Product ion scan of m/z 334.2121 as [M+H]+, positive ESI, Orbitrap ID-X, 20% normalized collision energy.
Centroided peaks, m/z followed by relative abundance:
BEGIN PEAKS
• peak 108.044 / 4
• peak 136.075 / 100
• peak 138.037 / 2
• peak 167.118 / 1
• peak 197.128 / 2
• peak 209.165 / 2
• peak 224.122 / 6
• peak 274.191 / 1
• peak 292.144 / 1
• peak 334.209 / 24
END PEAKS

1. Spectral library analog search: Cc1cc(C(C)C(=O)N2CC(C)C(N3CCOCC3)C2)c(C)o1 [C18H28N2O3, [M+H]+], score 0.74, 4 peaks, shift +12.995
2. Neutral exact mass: 333.2052
3. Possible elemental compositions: C18H27N3O3 (-1.3 ppm), C13H28ClN7O (+1.3 ppm), C13H27F4N3O2 (+2.7 ppm), C15H28FN3O4 (-4.7 ppm); 9 CHNOPSFCl formulas within 5 ppm
4. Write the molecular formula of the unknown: C18H27N3O3
5. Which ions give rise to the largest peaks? 136.075 C8H10NO+, 108.044 C6H6NO+
6. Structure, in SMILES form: CCOc1ncccc1CN(C)C(=O)CC1CCN(C(C)=O)CC1
7. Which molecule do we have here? 2-(1-ACETYLPIPERIDIN-4-YL)-N-[(2-ETHOXYPYRIDIN-3-YL)METHYL]-N-METHYLACETAMIDE
